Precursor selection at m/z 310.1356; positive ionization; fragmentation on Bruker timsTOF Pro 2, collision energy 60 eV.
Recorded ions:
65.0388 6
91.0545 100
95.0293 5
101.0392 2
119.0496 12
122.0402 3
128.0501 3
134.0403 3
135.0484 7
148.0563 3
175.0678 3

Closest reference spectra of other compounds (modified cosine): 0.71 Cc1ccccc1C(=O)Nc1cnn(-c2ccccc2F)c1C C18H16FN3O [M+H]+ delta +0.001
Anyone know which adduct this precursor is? [M+H]+
Which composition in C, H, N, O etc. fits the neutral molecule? C18H16FN3O
Identify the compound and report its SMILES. Cc1ccccc1C(=O)NCc1ccn(-c2ccccc2F)n1
